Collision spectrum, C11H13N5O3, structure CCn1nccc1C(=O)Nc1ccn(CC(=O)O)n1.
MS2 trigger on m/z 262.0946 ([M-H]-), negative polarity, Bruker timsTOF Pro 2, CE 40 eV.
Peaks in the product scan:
#M/Z | int
67.031 | 23
95.061 | 5
108.021 | 3
110.037 | 5
135.031 | 2
138.067 | 100
163.062 | 5
